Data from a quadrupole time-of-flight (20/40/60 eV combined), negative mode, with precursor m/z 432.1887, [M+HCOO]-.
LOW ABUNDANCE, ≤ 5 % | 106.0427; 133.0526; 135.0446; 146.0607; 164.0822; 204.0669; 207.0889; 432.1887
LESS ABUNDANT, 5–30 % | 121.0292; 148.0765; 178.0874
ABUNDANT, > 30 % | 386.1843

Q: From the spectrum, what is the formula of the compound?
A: C19H25N5O4
Q: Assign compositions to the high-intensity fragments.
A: 386.1843 C19H24N5O4-; 178.0874 C10H12NO2-; 148.0765 C9H10NO-; 135.0446 C8H7O2-; 121.0292 C7H5O2-
Q: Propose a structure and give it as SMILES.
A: COCc1nc2n(n1)CC(NC(=O)N1CCOC(c3cccc(O)c3)C1)CC2
